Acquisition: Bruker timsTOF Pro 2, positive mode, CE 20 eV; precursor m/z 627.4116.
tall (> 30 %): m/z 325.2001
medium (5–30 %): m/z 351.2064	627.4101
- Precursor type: [2M+Na]+
- Which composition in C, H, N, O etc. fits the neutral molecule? C17H26N4O
